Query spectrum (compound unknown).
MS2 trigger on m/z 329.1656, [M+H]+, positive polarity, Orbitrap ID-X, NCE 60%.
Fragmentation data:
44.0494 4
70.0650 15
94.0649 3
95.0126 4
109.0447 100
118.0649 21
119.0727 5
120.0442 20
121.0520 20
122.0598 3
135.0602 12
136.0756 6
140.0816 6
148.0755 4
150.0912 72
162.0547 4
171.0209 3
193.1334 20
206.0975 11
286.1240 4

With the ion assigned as [M+H]+, the free molecule has mass 329.1656 - 1.0073 = 328.1583.
The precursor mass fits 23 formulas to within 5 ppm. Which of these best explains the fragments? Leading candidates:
C19H21FN2O2 -1.2 ppm, 97%
C14H22ClFN6 +1.4 ppm, 59%
C12H18F2N8O +3.5 ppm, 96%
C14H24N4O3S +4.3 ppm, 62%
C16H22F2N2O3 -4.6 ppm, 97%
Fragments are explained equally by C19H21FN2O2 and C16H22F2N2O3; identified formula C19H21FN2O2 (-1.2 ppm, RDBE 10).
Taking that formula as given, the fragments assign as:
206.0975 C12H13FNO+, loss of C7H9NO
193.1334 C11H17N2O+, loss of C8H5FO
150.0912 C9H12NO+, loss of C10H10FNO
136.0756 C8H10NO+, loss of C11H12FNO
121.0520 C7H7NO+, loss of C12H15FNO
120.0442 C7H6NO+, loss of C12H16FNO
118.0649 C8H8N+, loss of C11H14FNO2
109.0447 C7H6F+, loss of C12H16N2O2; fluorobenzyl
70.0650 C4H8N+, loss of C15H14FNO2
ID: c1cccc(OC)c1N1CCN(C(=O)Cc2cccc(F)c2)CC1  FORMULA: C19H21FN2O2
